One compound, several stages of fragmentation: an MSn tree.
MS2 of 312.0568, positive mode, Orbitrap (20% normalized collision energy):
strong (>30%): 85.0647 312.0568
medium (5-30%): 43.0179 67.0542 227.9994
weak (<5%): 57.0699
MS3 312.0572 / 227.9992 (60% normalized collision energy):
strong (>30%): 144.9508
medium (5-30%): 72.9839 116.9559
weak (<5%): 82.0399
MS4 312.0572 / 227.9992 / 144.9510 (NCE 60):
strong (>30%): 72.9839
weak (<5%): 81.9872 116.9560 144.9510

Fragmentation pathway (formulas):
C13H15ClN3O2S+, minus C5H8O gives C8H7ClN3OS+, minus C3H5N3 gives C5H2ClOS+
Adduct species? [M+H]+
Neutral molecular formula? C13H14ClN3O2S
Structure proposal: O=C(Nc1cnn(CC2CCCO2)c1)c1ccc(Cl)s1
